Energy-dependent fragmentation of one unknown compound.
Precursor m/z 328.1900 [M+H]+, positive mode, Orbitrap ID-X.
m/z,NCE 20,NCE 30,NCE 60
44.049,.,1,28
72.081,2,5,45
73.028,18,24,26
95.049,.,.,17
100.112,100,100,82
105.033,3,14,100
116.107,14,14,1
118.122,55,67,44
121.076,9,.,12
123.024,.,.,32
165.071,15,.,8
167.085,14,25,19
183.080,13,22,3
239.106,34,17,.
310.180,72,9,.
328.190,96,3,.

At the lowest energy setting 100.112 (C6H14N+) is the base peak; at the highest, 105.033 (C7H5O+) is.
fragments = 310.180 C20H24NO2+; 239.106 C16H15O2+; 183.080 C13H11O+; 167.085 C13H11+; 118.122 C6H16NO+; 116.107 C6H14NO+; 105.033 C7H5O+; 100.112 C6H14N+
formula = C20H25NO3
class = Benzene and substituted derivatives / Diphenylmethanes
smiles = CCN(CC)CCOC(=O)C(O)(c1ccccc1)c1ccccc1
name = Benactyzine
